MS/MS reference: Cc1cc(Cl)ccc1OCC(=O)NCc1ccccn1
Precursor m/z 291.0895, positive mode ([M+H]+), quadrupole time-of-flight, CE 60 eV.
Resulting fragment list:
质荷比	相对强度	归属
131.0608	0.07	C8H7N2+
125.0157	0.42	C7H6Cl+
119.0369	0.15
107.0608	1.00	C6H7N2+
105.0448	0.09	C6H5N2+
99.0000	0.13	C5H4Cl+
93.0574	0.43	C6H7N+
92.0498	0.59	C6H6N+
91.0542	0.07	C7H7+
91.0419	0.13	C6H5N+
89.0388	0.27	C7H5+
80.0498	0.34	C5H6N+
79.0419	0.04	C5H5N+
78.0341	0.04	C5H4N+
65.0389	0.09
Collision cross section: 170.7
